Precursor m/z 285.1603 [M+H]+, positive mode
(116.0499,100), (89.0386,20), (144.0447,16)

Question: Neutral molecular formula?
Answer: C17H20N2O2
Question: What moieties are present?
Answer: amide, benzene ring, indole, morpholine
Question: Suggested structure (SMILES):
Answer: O1CCN(C(=O)c2ccc3cc[nH]c3c2)C2CCCCC12
Question: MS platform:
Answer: Bruker timsTOF Pro 2
Question: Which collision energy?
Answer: 60 eV
Question: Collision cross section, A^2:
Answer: 167.4
